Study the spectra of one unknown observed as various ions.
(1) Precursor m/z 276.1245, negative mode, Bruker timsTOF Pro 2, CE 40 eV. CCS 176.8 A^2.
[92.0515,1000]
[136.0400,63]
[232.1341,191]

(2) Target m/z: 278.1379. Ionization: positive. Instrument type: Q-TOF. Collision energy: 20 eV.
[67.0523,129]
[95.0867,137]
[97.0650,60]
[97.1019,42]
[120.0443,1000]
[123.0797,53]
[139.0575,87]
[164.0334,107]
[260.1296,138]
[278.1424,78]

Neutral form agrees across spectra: 277.1318 from 276.1245 as [M-H]-, 277.1306 from 278.1379 as [M+H]+.
formula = C15H19NO4
fragments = from the [M+H]+ precursor, 260.1296 C15H18NO3+, 164.0334 C8H6NO3+, 120.0443 C7H6NO+, 95.0867 C7H11+, 67.0523 C5H7+
smiles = O=C(CCC1CCOCC1)Nc1ccc(C(=O)O)cc1
